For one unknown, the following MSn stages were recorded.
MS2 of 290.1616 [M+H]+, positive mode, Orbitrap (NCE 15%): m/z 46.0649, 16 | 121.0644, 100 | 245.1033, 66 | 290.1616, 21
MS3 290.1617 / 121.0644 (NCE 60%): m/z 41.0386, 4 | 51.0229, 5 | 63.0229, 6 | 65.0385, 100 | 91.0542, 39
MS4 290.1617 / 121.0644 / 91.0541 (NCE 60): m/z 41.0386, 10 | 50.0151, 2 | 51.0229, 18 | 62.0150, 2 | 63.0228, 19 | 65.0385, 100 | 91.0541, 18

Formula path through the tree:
C14H20N5O2+, minus C6H11N5O gives C8H9O+, minus CH2O gives C7H7+
Q: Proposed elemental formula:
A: C14H19N5O2
Q: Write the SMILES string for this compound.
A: COc1ccccc1Cn1cc(CNC(=O)N(C)C)nn1
